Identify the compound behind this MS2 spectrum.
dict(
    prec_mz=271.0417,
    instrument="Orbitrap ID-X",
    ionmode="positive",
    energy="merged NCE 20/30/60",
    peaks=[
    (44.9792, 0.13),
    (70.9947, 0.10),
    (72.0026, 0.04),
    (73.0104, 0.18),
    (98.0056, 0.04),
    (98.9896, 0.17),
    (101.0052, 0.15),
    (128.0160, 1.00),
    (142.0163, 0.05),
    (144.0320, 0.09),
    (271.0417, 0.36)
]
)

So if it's [M+H]+, the molecule itself is 271.0417 - 1.0073 = 270.0344 Da.
Accurate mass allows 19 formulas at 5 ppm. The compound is C10H11ClN4OS (+0.8 ppm, 7 rings plus double bonds).
Product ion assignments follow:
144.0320 C5H7ClN3+, loss of C5H5NOS
142.0163 C5H5ClN3+, loss of C5H7NOS
128.0160 C5H6NOS+, loss of C5H6ClN3
98.9896 C4H3OS+, loss of C6H9ClN4
98.0056 C4H4NS+, loss of C6H8ClN3O
Parts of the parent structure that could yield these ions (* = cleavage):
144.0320 *N(C)c1ncncc1Cl
142.0163 *N(C)c1ncncc1Cl
128.0160 *Cc1csnc1OC
98.0056 *Cc1csnc1*
Structure: COc1nscc1CN(C)c1ncncc1Cl (C10H11ClN4OS).
